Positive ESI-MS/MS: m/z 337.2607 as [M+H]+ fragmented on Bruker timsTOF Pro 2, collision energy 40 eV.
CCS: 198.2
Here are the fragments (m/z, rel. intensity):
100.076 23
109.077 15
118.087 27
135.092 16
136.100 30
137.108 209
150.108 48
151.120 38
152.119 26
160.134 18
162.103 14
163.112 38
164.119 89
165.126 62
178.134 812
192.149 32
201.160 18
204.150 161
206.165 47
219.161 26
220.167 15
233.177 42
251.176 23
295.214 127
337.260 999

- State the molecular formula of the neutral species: C18H32N4O2
- Substructures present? alcohol, tertiary amine, piperazine, pyrimidine
- Structure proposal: Cc1cc(N2CCN(CC(O)COC(C)C)CC2)nc(C(C)C)n1
